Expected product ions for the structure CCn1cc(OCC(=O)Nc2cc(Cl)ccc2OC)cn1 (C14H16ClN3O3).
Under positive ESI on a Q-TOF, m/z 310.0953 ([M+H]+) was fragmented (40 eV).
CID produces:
Peak m/z = 69.0456, 97.0408, 107.0730, 113.0715, 114.0114, 125.0717, 127.0193, 133.0533, 138.0114, 139.0194, 142.0063, 148.0401, 154.0062, 155.0138, 156.0216, 157.0298, 163.0640, 168.0219, 170.0377, 198.0328
Relative = 8, 25, 7, 32, 21, 86, 15, 19, 10, 9, 100, 10, 22, 46, 25, 29, 23, 46, 39, 7
ann = C3H5N2+, C4H5N2O+, C7H9N+, C5H9N2O+, C5H5ClN+, C6H9N2O+, -, -, C7H5ClN+, -, C6H5ClNO+, C8H6NO2+, C7H5ClNO+, -, C7H7ClNO+, -, -, C8H7ClNO+, C8H9ClNO+, C9H9ClNO2+
CCS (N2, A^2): 179.9
